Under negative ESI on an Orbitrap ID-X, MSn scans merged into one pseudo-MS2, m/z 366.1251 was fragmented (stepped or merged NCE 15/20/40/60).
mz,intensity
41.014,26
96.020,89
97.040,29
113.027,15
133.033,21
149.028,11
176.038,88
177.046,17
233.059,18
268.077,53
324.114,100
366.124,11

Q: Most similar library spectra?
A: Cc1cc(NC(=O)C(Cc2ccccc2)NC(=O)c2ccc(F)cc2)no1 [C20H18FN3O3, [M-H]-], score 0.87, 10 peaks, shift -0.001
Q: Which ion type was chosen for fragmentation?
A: [M-H]-
Q: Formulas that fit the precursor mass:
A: C8H18F5N9S (-0.6 ppm), C13H15F2N9O2 (+1.9 ppm), C15H27ClNO5P (+2.3 ppm), C20H18FN3O3 (-2.3 ppm), C18H18ClN7 (+3.1 ppm); 47 CHNOPSFCl formulas within 5 ppm
Q: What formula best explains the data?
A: C20H18FN3O3
Q: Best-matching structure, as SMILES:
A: Cc1cc(NC(=O)C(Cc2ccccc2)NC(=O)c2cccc(F)c2)no1
